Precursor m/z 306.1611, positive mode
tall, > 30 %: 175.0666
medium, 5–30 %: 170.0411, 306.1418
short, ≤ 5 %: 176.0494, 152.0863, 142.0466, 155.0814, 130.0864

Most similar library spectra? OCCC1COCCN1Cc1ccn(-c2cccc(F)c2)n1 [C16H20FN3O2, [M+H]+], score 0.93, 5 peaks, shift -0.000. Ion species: [M+H]+. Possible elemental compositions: C16H20FN3O2 (-0.4 ppm), C13H24ClF4N (+1.6 ppm), C19H19N3O (+3.3 ppm); 13 CHNOPSFCl formulas within 5 ppm. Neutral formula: C16H20FN3O2. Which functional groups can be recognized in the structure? amide; urea; benzene ring; piperazine; aryl fluoride. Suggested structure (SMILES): Cc1ccc(C(=O)N2CCN(C(=O)NC3CC3)CC2)cc1F. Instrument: Orbitrap ID-X. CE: 30% (normalized).
